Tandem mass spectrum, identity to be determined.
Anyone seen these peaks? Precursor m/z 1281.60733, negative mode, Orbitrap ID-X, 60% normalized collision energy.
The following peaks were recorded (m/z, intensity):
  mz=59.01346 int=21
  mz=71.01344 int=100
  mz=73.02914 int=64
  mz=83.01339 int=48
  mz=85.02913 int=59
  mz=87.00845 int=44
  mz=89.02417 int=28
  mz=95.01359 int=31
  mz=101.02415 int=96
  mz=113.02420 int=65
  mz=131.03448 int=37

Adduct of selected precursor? [M+HCOO]-
Exact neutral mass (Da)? 1236.6139
Note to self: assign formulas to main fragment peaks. 131.03448 C5H7O4-, 113.02420 C5H5O3-, 101.02415 C4H5O3-, 87.00845 C3H3O3-, 85.02913 C4H5O2-, 83.01339 C4H3O2-, 73.02914 C3H5O2-, 71.01344 C3H3O2-
Formula: C59H96O27
How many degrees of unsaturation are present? 12
Chemical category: Lipids and lipid-like molecules > Prenol lipids > Terpene glycosides
Which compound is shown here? Primulic acid 2
Candidate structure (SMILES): CC1OC(OC2C(OC3C(O)C(C(=O)O)OC(OC4CCC5(C)C(CCC6(C)C5CCC57OCC8(CCC(C)(C)CC85)C(O)CC67C)C4(C)C)C3OC3OC(CO)C(OC4OCC(O)C(O)C4O)C(O)C3O)OC(CO)C(O)C2O)C(O)C(O)C1O
In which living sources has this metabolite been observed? Primula veris
